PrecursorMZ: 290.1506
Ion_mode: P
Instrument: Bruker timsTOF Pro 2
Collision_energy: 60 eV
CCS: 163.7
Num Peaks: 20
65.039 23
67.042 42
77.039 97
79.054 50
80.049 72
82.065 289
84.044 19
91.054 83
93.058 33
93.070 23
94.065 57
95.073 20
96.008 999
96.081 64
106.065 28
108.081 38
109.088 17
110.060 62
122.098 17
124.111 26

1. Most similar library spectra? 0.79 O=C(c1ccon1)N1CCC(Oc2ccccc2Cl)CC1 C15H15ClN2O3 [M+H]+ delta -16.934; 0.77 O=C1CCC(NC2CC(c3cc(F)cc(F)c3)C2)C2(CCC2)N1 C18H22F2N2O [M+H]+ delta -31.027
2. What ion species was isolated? [M+H]+
3. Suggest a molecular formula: C15H19N3O3
4. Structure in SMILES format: O=C(c1ccon1)N1CCC2C(CCC(=O)N2C2CC2)C1
